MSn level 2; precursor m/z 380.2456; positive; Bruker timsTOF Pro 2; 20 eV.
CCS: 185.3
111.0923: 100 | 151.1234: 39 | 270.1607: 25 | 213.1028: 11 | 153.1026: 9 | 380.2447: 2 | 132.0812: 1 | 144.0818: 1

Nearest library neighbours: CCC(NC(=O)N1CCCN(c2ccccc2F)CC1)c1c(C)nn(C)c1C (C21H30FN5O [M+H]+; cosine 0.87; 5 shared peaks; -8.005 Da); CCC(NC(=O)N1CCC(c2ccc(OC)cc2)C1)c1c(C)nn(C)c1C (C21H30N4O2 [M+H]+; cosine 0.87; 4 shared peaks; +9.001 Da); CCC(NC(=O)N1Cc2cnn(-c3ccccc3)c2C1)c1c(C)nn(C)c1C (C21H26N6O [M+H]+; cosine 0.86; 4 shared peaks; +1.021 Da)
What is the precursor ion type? [M+H]+
Formula: C22H29N5O
Label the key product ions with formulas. 270.1607 C16H20N3O+, 213.1028 C13H13N2O+, 153.1026 C8H13N2O+, 151.1234 C9H15N2+, 111.0923 C6H11N2+
SMILES: CCC(NC(=O)N1CCCn2c(cc3ccccc32)C1)c1c(C)nn(C)c1C
